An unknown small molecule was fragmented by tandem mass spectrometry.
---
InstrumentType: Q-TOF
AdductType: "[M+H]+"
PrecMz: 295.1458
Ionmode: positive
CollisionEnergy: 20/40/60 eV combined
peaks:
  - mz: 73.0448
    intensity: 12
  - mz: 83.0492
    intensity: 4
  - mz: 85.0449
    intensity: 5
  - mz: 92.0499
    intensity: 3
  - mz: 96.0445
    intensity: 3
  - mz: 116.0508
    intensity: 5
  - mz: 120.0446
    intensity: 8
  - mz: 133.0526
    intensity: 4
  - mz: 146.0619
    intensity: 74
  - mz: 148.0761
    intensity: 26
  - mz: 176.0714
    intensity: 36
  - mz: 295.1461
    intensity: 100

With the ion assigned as [M+H]+, the free molecule has mass 295.1458 - 1.0073 = 294.1385.
Within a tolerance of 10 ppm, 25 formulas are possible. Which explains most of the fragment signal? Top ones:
C8H19FN8OS -0.5 ppm, 96%
C15H19FN2O3 +1.9 ppm, 100%
C8H16F2N8O2 +7.1 ppm, 96%
Fragment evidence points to C15H19FN2O3; deviation +1.9 ppm, 7 rings plus double bonds.
The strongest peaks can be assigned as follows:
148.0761 C9H10NO+, loss of C6H10FNO2
146.0619 C6H9FNO2+, loss of C9H11NO
133.0526 C8H7NO+, loss of C7H13FNO2
120.0446 C7H6NO+, loss of C8H14FNO2
116.0508 C5H7FNO+, loss of C10H13NO2
85.0449 C5H6F+, loss of C10H14N2O3
73.0448 C4H6F+, loss of C11H14N2O3
Observed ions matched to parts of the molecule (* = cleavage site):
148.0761 *c1ccc2c(c1)N(C)CCO2
146.0619 *C(=O)N1CCC(F)(CO)C1
133.0526 *c1ccc2c(c1)N(*)CCO2
116.0508 *N1CCC(F)(CO)C1
Confirmed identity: [3-fluoro-1-(4-methyl-3,4-dihydro-2H-1,4-benzoxazine-6-carbonyl)pyrrolidin-3-yl]methanol, C15H19FN2O3, CN1CCOc2ccc(C(=O)N3CCC(F)(CO)C3)cc21
